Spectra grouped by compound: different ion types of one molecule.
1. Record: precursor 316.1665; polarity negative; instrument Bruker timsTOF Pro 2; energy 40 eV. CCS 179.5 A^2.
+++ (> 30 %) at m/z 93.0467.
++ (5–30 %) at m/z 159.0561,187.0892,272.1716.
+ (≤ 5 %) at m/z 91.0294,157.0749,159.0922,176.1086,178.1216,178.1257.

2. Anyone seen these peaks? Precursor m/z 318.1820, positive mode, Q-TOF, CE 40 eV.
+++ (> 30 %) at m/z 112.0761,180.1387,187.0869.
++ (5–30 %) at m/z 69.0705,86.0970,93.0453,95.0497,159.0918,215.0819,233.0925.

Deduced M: 317.1738 from 316.1665 as [M-H]-; 317.1747 from 318.1820 as [M+H]+.
Question: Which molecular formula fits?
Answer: C17H23N3O3
Question: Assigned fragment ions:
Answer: from the [M+H]+ precursor, 187.0869 C11H11N2O+, 180.1387 C11H18NO+, 112.0761 C6H10NO+, 95.0497 C6H7O+, 93.0453 C5H5N2+
Question: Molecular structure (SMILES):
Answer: O=C(O)c1cccc(NC2CCC(C(=O)N3CCCCC3)C2)n1
Question: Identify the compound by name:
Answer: 6-{[(1S,3R)-3-(piperidine-1-carbonyl)cyclopentyl]amino}pyridine-2-carboxylic acid
